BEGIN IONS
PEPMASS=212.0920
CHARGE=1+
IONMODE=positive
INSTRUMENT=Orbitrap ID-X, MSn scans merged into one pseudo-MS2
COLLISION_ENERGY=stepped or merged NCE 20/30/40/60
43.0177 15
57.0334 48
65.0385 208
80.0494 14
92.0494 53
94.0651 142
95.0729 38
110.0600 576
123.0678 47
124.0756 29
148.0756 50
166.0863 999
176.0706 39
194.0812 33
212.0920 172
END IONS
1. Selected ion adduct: [M+H]+
2. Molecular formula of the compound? C10H13NO4
3. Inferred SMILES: Cc1ccn(CC(C)(O)C(=O)O)c(=O)c1
